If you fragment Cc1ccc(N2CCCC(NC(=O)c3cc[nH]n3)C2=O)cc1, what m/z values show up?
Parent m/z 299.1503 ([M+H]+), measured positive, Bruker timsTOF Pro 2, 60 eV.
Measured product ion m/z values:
   Ion m/z  Rel. Int.
    70.065          5
    91.055         71
    95.024         63
   117.058         16
   118.065         49
   120.081         13
   130.065         11
   132.081          7
   143.073          6
   144.081         10
   145.089         10
   158.097         21
   160.113        100
CCS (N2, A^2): 171.4
